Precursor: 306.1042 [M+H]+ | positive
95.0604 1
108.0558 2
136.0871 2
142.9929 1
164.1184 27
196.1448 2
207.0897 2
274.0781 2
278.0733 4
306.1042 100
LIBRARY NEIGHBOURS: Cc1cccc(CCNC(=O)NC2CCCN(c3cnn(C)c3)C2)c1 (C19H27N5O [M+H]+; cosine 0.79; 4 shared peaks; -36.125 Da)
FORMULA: C11H20N3O3PS
FRAGMENTS: 278.0733 C9H17N3O3PS+, 164.1184 C9H14N3+
CLASS: Organic thiophosphoric acids and derivatives / Thiophosphoric acid esters
SMILES: COP(=S)(OC)Oc1cc(C)nc(N(CC)CC)n1
NAME: Pirimiphos-methyl
INSTRUMENT: Orbitrap ID-X
COLLISION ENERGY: 20% (normalized)
